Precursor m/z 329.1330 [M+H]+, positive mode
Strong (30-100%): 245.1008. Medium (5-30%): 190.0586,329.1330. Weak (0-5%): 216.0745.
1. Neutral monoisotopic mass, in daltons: 328.1259
2. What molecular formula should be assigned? C13H15F3N6O
3. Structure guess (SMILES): Cc1nnc(CN2CCN(c3ccc(C(F)(F)F)nn3)CC2)o1
4. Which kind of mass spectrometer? Orbitrap ID-X
5. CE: 20% (normalized)
